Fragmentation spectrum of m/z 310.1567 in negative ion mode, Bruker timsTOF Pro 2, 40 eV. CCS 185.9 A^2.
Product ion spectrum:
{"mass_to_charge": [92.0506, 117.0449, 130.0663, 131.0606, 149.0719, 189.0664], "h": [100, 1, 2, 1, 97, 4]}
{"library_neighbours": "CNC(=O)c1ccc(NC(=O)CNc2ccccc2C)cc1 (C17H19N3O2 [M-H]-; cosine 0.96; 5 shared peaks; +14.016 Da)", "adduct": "[M-H]-", "formula": "C18H21N3O2", "name": "4-{2-[(2,3-dimethylphenyl)amino]acetamido}-N-methylbenzamide", "smiles": "CNC(=O)c1ccc(NC(=O)CNc2cccc(C)c2C)cc1"}
